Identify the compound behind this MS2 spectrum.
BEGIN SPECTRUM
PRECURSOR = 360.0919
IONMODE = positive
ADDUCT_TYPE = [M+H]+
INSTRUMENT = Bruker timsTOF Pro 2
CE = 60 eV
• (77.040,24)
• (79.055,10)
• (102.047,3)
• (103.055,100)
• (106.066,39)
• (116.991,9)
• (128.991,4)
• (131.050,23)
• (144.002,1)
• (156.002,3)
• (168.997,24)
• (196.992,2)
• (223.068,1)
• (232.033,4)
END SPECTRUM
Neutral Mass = 359.0837
Fragments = 168.997 C7H3ClFN2+, 128.991 C6H3ClF+, 103.055 C8H7+
Formula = C18H15ClFN3O2
Rdbe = 12
Groups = amide, benzene ring, aryl fluoride, aryl chloride
Smiles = CC(=O)NC(Cc1nc(-c2ccc(F)cc2Cl)no1)c1ccccc1
